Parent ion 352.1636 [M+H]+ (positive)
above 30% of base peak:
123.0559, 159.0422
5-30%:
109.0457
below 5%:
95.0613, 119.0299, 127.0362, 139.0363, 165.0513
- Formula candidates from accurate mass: C13H26FN5OS2 (+0.1 ppm), C18H20F3N3O (+1.4 ppm), C16H17N9O (+2.0 ppm), C14H22N7O2P (-2.7 ppm); 53 CHNOPSFCl formulas within 10 ppm
- Composition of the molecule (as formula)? C18H20F3N3O
- What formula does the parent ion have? C18H21F3N3O+
- Please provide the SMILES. Cc1[nH]nc(C(=O)NC2CCCC2c2ccc(C(F)(F)F)cc2)c1C
- Which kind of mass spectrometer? Bruker timsTOF Pro 2
- Which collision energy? 60 eV
- CCS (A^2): 176.3
